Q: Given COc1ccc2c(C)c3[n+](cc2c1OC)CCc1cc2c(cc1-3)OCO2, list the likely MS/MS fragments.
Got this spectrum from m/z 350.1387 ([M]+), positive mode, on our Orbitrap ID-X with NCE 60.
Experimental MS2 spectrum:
289.1096 9
292.0968 38
304.0962 4
305.1043 4
306.1122 74
318.1120 23
320.0912 25
332.0915 10
334.1069 100
335.1147 6
